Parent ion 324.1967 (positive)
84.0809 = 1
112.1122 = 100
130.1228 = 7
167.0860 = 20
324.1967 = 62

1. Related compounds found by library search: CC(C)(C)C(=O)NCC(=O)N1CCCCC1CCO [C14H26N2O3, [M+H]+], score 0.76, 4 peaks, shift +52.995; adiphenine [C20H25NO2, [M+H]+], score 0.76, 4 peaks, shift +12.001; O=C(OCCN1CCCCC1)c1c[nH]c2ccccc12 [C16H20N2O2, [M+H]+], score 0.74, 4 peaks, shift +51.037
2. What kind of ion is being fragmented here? [M+H]+
3. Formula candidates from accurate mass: C16H28F3NS (-0.1 ppm), C21H25NO2 (+2.8 ppm), C13H29N3O4S (+4.8 ppm); 11 CHNOPSFCl formulas within 5 ppm
4. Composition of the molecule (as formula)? C21H25NO2
5. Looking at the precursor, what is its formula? C21H26NO2+
6. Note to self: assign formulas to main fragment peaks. 167.0860 C13H11+, 130.1228 C7H16NO+, 112.1122 C7H14N+
7. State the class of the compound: Benzene and substituted derivatives / Diphenylmethanes
8. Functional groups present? ester, tertiary amine, benzene ring, piperidine
9. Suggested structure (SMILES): CCN1CCCC(OC(=O)C(c2ccccc2)c2ccccc2)C1
10. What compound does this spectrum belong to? piperidolate
11. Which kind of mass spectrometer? Orbitrap ID-X
12. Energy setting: 20% (normalized)
